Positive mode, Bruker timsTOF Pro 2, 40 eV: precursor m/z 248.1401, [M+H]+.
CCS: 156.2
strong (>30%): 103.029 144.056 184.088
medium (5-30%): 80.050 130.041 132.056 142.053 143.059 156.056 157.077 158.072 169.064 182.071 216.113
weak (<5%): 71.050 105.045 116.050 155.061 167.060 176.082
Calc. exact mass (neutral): 247.1321
Candidate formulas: C10H18FN3O3 (-1.6 ppm), C13H17N3O2 (+3.0 ppm), C11H22NO3P (-3.7 ppm), C12H22ClNO2 (-4.4 ppm); 6 CHNOPSFCl formulas within 10 ppm
Formula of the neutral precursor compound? C13H17N3O2
What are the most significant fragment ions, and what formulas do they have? 184.088 C11H10N3+; 156.056 C9H6N3+; 144.056 C8H6N3+; 132.056 C7H6N3+; 103.029 C6H3N2+
Does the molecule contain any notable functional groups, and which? methoxy, nitrile, pyridine, pyrrolidine
What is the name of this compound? 2-[(2S,4R)-4-methoxy-2-(methoxymethyl)pyrrolidin-1-yl]pyridine-4-carbonitrile
Output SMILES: COCC1CC(OC)CN1c1cc(C#N)ccn1
